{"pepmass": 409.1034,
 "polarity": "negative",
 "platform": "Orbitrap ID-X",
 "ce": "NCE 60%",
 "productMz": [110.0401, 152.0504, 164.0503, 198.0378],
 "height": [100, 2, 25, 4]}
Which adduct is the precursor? [M+HCOO]-. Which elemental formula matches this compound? C18H18F2N2O2S. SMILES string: O=C(CCSCCC(=O)Nc1cccc(F)c1)Nc1cccc(F)c1.
